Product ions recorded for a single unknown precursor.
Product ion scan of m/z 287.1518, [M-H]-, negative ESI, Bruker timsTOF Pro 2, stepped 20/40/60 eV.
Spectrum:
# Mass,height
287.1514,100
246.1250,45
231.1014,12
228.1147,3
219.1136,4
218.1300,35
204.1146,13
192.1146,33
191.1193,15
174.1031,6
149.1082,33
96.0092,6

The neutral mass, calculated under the [M-H]- assumption, is 287.1518 + 1.0073 = 288.1591 Da.
How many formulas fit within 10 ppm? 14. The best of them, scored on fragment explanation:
C7H22ClFN8O +0.6 ppm, 72%
C15H20N4O2 +1.6 ppm, 100%
C12H21FN4O3 -2.4 ppm, 66%
C10H21ClN8 +4.5 ppm, 94%
C8H17FN10O +6.9 ppm, 67%
Of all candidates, C15H20N4O2 explains the product ions best (+1.6 ppm, RDBE 8).
Given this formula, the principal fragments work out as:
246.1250 C13H16N3O2-, loss of acetonitrile (C2H3N)
204.1146 C11H14N3O-, loss of C4H5NO
192.1146 C10H14N3O-, loss of C5H5NO
191.1193 C11H15N2O-, loss of C4H4N2O
149.1082 C9H13N2-, loss of C6H6N2O2
Structural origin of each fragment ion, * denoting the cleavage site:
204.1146 *CNC(=O)c1cc(C2CCCCC2)n[nH]1
192.1146 *NC(=O)c1cc(C2CCCCC2)n[nH]1
149.1082 *c1cc(C2CCCCC2)n[nH]1
The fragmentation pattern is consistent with Cc1cc(CNC(=O)c2cc(C3CCCCC3)n[nH]2)on1, formula C15H20N4O2.
